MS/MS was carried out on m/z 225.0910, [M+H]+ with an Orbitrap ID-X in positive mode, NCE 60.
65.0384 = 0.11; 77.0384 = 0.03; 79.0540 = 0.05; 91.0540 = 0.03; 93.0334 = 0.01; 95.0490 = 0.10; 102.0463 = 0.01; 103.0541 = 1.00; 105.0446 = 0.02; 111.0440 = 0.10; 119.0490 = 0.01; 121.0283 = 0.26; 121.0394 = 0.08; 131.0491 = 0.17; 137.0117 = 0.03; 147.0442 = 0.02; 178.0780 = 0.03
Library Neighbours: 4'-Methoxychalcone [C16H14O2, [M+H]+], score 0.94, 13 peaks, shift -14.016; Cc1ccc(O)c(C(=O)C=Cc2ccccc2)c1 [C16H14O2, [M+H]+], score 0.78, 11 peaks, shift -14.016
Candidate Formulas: C15H12O2 (0.0 ppm), C6H14FN4O2P (-0.5 ppm), C7H16N2O4S (+2.9 ppm); 9 CHNOPSFCl formulas within 5 ppm
Formula: C15H12O2
Precursor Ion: C15H13O2+
Diagnostic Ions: 91.0540 = benzyl/tropylium, 77.0384 = phenyl
Groups: ketone, phenol, benzene ring
Smiles: O=C(C=Cc1ccccc1)c1ccc(O)cc1
Name: 4'-Hydroxychalcone
